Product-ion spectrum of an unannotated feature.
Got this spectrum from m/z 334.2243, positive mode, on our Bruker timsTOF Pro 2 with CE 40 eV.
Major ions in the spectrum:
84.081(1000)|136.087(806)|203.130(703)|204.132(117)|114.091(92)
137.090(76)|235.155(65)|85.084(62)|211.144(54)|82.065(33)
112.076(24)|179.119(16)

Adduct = [M+H]+
Formula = C17H27N5O2
Smiles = COC1CC(C(=O)N2CCCC2)N(Cc2nnc3n2CCCC3)C1
